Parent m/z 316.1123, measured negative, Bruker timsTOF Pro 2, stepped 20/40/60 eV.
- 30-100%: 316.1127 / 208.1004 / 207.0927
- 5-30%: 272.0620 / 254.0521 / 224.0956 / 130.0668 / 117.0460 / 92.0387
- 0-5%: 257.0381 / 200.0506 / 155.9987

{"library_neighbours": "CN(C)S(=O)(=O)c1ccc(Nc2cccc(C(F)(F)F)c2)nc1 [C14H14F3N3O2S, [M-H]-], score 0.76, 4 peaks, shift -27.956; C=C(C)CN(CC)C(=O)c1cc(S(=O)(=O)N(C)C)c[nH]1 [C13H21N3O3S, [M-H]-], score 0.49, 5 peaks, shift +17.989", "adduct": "[M-H]-", "candidate_formulas": "C16H19N3O2S (-0.7 ppm), C8H23N5O4S2 (+1.4 ppm), C11H22F3N3S2 (-3.6 ppm); 49 CHNOPSFCl formulas within 10 ppm", "formula": "C16H19N3O2S", "fragments": "254.0521 C14H10N2OS-, 208.1004 C14H12N2-, 207.0927 C14H11N2-, 130.0668 C9H8N-, 117.0460 C7H5N2-", "groups": "sulfonamide; benzene ring; pyridine", "name": "6-[({bicyclo[4.2.0]octa-1,3,5-trien-7-yl}methyl)amino]-N,N-dimethylpyridine-3-sulfonamide", "smiles": "CN(C)S(=O)(=O)c1ccc(NCC2Cc3ccccc32)nc1"}
